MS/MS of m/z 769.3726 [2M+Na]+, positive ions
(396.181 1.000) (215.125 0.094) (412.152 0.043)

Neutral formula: C19H24FN5O2. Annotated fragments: 396.181 C19H24FN5NaO2+. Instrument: Bruker timsTOF Pro 2. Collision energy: stepped 20/40/60 eV. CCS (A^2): 257.1.
